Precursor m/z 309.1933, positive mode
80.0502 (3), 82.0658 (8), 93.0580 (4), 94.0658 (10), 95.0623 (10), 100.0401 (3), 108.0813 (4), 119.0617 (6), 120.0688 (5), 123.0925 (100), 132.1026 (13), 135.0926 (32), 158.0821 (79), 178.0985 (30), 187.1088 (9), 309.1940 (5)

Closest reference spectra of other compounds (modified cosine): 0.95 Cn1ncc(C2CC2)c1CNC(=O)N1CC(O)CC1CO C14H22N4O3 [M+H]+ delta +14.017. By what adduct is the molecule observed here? [M+H]+. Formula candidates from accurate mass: C15H24N4O3 (+3.8 ppm), C12H28N4O3S (-7.1 ppm), C10H22F2N8O (-7.9 ppm), C20H24N2O (-9.2 ppm); 15 CHNOPSFCl formulas within 10 ppm. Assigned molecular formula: C15H24N4O3. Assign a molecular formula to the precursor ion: C15H25N4O3+. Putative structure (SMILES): COC1CC(CO)N(C(=O)NCc2c(C3CC3)cnn2C)C1. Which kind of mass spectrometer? Bruker timsTOF Pro 2. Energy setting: stepped 20/40/60 eV. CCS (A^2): 171.3.
